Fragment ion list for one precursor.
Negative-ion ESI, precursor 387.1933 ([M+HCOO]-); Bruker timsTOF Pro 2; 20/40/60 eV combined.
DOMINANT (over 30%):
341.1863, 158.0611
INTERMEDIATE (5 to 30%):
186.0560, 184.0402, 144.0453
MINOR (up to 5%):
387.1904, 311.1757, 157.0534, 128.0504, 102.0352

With [M+HCOO]- as the ion type, we get M = 387.1933 - 44.9982 = 342.1951.
Formula: C20H26N2O3, +2.2 ppm, RDBE 9 (one of 39 candidates at 10 ppm).
Fragment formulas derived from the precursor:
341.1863 C20H25N2O3-, loss of formic acid from the adduct (CH2O2)
186.0560 C11H8NO2-, loss of C10H19NO3
184.0402 C11H6NO2-, loss of C10H21NO3
158.0611 C10H8NO-, loss of C11H19NO4
144.0453 C9H6NO-, loss of C12H21NO4
Confirmed: CC(C)C1(CO)CCCN(C(=O)Cn2ccc(=O)c3ccccc32)C1 (C20H26N2O3).
